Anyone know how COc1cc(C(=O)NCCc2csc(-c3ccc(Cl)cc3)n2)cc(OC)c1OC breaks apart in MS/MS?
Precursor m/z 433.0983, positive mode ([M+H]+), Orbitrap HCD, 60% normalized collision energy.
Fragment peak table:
195.065 999 C10H11O4+
185.081 91
167.070 113 C9H11O3+
152.046 309
139.075 213 C8H11O2+
124.052 118
109.064 79 C7H9O+
79.054 117 C6H7+
